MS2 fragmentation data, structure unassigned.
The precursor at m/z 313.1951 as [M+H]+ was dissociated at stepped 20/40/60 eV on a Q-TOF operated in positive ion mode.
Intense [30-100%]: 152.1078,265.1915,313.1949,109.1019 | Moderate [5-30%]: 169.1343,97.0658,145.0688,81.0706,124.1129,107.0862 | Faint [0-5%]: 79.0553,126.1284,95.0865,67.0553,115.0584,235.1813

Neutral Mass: 312.1871
Precursor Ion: C16H29N2O2S+
Fragments: 265.1915 C15H25N2O2+, 169.1343 C9H17N2O+, 152.1078 C9H14NO+, 109.1019 C8H13+, 97.0658 C6H9O+
Neutral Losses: CH4S (methanethiol) to 265.1915
Formula: C16H28N2O2S
Rdbe: 4
Groups: urea, thioether, pyrrolidine
Smiles: CSC1(CNC(=O)N2CCC3CCCCC32)CCOCC1
